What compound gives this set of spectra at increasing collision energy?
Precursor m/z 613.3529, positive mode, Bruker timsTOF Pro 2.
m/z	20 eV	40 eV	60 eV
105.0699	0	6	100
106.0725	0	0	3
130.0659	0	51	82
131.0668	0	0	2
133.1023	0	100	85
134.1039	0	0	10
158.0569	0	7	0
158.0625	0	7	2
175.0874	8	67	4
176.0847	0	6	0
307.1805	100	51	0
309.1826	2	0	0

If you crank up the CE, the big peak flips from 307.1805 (C20H23N2O+) to 105.0699 (C8H9+).
adduct: [2M+H]+
formula: C20H22N2O
smiles: CCC(NC(=O)Cc1c[nH]c2ccccc12)c1ccc(C)cc1
name: 2-(1H-indol-3-yl)-N-[1-(4-methylphenyl)propyl]acetamide
